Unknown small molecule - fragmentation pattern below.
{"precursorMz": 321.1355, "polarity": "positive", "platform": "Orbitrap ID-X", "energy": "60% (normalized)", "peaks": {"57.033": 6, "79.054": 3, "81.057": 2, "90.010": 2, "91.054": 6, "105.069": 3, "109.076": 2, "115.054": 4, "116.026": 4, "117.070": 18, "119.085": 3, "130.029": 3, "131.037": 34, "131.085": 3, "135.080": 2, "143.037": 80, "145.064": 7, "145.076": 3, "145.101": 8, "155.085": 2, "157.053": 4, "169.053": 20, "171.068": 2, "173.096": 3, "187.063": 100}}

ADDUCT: [M+H]+
FORMULA: C17H21ClN2O2
SMILES: Cc1nn(CC(O)COc2ccc3c(c2)CCC3)c(C)c1Cl
